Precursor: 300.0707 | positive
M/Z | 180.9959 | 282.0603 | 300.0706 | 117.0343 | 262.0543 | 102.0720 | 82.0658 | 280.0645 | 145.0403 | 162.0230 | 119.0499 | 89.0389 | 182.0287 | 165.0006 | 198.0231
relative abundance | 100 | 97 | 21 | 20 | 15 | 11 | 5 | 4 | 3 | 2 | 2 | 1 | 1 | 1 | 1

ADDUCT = [M+H]+
CANDIDATE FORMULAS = C13H14FNO4S (+2.2 ppm), C11H16F3NOS2 (+3.0 ppm), C6H9ClF3N9 (+4.2 ppm), C14H7F2N5O (+5.2 ppm), C13H9N5O4 (-6.8 ppm); 46 CHNOPSFCl formulas within 10 ppm
FORMULA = C13H14FNO4S
FRAGMENTS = 282.0603 C13H13FNO3S+; 280.0645 C13H14NO4S+; 180.9959 C8H5O3S+; 102.0720 C5H9FN+; 82.0658 C5H8N+
GROUPS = alcohol; sulfonamide; benzene ring; pyrrolidine; furan
SMILES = c1cc2cccc(S(=O)(=O)N3CC(F)CC3CO)c2o1
INSTRUMENT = Bruker timsTOF Pro 2
COLLISION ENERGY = 20 eV
CCS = 156.3
